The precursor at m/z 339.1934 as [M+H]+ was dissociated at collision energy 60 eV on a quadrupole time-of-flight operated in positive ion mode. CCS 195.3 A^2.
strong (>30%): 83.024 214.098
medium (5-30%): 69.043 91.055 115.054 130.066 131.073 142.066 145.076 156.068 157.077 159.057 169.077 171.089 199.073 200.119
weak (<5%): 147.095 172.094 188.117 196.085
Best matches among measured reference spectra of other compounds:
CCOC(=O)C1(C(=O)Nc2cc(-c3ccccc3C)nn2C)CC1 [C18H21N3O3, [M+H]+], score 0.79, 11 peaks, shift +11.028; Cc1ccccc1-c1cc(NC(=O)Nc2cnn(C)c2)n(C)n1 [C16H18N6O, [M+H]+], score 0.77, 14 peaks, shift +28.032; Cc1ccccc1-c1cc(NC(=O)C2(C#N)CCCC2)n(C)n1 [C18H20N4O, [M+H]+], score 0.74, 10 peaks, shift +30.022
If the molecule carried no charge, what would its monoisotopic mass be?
338.1855
Which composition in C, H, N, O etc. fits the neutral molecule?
C18H22N6O
What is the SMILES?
Cc1ccccc1-c1cc(NC(=O)NCCCn2ccnc2)n(C)n1
